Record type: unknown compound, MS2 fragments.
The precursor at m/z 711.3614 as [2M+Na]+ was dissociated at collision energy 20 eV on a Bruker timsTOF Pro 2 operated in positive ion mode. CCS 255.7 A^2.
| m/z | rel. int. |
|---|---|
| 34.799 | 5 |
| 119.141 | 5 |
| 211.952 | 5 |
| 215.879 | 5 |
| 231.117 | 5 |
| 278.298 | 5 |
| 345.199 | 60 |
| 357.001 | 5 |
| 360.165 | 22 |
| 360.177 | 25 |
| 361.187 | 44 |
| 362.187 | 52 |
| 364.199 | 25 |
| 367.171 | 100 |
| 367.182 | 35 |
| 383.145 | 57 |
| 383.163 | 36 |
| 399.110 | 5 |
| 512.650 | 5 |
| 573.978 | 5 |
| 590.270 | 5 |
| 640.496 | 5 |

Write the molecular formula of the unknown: C18H24N4O3
Best-matching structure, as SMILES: C(CC(=O)NC1CCCN(C(=O)c2cc(C)no2)C1)Cn1cccc1
